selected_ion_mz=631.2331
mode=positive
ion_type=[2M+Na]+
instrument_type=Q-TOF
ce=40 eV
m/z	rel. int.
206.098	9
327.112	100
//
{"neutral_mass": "304.1223", "formula": "C16H17FN2O3", "fragments": "327.112 C16H17FN2NaO3+; 206.098 C12H13FNO+", "rdbe": "9", "groups": "amide; alcohol; benzene ring; pyrrolidine; aryl fluoride", "smiles": "O=C(c1cc(CO)on1)N1CCCC1Cc1ccc(F)cc1"}
